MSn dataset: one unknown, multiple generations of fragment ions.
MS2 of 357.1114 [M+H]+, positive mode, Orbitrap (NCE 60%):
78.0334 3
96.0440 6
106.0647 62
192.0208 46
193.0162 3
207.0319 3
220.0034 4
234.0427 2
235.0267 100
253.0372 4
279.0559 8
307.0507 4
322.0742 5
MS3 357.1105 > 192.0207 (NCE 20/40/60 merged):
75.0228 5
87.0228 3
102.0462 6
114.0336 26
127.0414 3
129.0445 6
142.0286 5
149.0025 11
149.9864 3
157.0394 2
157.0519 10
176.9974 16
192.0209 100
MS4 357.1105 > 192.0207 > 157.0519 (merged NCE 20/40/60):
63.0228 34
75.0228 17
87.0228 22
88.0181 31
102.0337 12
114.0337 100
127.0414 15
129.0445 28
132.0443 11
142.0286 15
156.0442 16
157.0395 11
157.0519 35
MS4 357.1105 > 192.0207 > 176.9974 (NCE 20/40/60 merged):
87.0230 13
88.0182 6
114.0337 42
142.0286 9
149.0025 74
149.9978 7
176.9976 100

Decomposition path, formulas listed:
C18H18ClN4O2+ -(C8H11N3O)-> C10H7ClNO+ -(Cl)-> C10H7NO+
C18H18ClN4O2+ -(C8H11N3O)-> C10H7ClNO+ -(CH3)-> C9H4ClNO+
formula: C18H17ClN4O2
smiles: NC(=O)c1cnc2cc(Cl)c(OC)cc2c1NC(C)c1ccccn1
